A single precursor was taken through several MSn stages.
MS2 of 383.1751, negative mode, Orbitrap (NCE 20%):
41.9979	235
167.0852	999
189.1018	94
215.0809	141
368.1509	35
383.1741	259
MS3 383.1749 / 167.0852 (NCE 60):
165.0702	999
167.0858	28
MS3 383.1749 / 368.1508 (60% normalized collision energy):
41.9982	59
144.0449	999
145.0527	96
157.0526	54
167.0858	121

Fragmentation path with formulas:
C25H23N2O2-, minus CH3 gives C24H20N2O2-
1. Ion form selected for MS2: [M-H]-
2. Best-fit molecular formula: C25H24N2O2
3. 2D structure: COc1ccc2[nH]cc(CCNC(=O)C(c3ccccc3)c3ccccc3)c2c1
